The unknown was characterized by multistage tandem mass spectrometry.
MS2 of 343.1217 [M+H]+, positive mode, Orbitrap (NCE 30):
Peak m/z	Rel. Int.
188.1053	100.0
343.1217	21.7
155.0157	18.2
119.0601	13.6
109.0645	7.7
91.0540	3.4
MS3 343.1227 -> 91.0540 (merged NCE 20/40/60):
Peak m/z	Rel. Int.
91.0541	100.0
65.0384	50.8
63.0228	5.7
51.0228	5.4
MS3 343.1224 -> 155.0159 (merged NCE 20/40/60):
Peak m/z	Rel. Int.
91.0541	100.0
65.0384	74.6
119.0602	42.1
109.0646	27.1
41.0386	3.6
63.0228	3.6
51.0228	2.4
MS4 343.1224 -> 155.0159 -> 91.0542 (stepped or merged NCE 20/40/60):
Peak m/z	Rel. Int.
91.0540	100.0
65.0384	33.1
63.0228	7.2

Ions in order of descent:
C17H19N4O2S+ -(C10H12N4O2S)-> C7H7+
C17H19N4O2S+ -(C10H12N4)-> C7H7O2S+ -(O2S)-> C7H7+
{"formula": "C17H18N4O2S", "name": "3-(3,4-DIMETHYLPHENYL)-1-(4-METHYLBENZENESULFONYL)-1H-1,2,4-TRIAZOL-5-AMINE", "smiles": "Cc1ccc(S(=O)(=O)n2nc(-c3ccc(C)c(C)c3)nc2N)cc1"}
